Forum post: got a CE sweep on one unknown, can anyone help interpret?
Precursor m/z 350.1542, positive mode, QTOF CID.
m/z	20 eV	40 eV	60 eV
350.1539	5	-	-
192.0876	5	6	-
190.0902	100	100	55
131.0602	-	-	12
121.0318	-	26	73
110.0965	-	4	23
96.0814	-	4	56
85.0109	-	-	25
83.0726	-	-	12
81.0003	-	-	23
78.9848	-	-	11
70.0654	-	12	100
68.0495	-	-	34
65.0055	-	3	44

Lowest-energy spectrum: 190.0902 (C8H16NO2S+) on top. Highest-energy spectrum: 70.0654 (C4H8N+) on top.
- Precursor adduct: [M+H]+
- Dominant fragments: 190.0902 C8H16NO2S+, 131.0602 C8H7N2+, 121.0318 C4H9O2S+, 110.0965 C7H12N+, 96.0814 C6H10N+, 85.0109 C4H5S+, 83.0726 C5H9N+, 81.0003 CH5O2S+
- What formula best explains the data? C17H23N3O3S
- Annotated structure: Cc1ccc(-c2noc(CN(C(C)CS(C)(=O)=O)C3CC3)n2)cc1
